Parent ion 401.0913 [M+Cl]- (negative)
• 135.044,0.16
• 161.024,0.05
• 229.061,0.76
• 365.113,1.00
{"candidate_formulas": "C16H14F4N6 (+0.8 ppm), C20H18N2O5 (+0.9 ppm), C12H26Cl2F2N4S (-1.2 ppm), C23H23ClS (+2.7 ppm), C14H19N6O4P (+3.7 ppm); 57 CHNOPSFCl formulas within 5 ppm", "formula": "C20H18N2O5", "neutral_losses": "ClH (hydrogen chloride) to 365.113", "class": "Carboxylic acids and derivatives", "name": "N-Caffeoyltryptophan", "smiles": "O=C(C=Cc1ccc(O)c(O)c1)NC(Cc1c[nH]c2ccccc12)C(=O)O", "reported_from": "Coffea canephora", "instrument": "Orbitrap ID-X", "collision_energy": "NCE 20%"}
